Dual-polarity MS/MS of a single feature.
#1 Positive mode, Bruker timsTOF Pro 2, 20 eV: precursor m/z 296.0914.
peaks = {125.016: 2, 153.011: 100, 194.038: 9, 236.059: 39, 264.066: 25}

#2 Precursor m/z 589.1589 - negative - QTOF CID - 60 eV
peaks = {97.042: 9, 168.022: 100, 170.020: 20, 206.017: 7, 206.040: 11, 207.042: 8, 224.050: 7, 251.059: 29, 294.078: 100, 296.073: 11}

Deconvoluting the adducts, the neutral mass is 295.0841 from 296.0914 as [M+H]+, 295.0831 from 589.1589 as [2M-H]-.
{"formula": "C12H14ClN5O2", "fragments": "from the [2M-H]- precursor, 168.022 C8H7ClNO-", "smiles": "COCC(NC(=O)c1ccc(C)c(Cl)c1)c1nnn[nH]1", "name": "3-chloro-N-[2-methoxy-1-(1H-1,2,3,4-tetrazol-5-yl)ethyl]-4-methylbenzamide"}
